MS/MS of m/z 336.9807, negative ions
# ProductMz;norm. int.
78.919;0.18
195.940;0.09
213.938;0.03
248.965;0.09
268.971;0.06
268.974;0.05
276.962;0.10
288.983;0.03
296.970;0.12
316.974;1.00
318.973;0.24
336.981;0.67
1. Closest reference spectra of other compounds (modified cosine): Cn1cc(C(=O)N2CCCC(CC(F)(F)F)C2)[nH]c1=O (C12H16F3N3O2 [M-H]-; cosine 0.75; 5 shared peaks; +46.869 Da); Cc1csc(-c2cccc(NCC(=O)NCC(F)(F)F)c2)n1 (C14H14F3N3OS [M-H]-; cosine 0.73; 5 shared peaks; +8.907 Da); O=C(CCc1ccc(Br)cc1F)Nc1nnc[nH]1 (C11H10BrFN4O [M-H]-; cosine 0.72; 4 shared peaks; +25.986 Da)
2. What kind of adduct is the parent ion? [M-H]-
3. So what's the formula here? C11H10BrF3N2O2
4. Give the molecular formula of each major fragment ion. 316.974 C11H8BrF2N2O2-; 296.970 C11H7BrFN2O2-; 78.919 Br-
5. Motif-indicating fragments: 78.919 = bromide
6. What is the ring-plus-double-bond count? 6
7. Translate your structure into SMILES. c1c(Br)ccc(F)c1NC(=O)C(=O)N(C)CC(F)F
8. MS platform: Bruker timsTOF Pro 2
9. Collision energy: 20 eV
10. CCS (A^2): 161.0
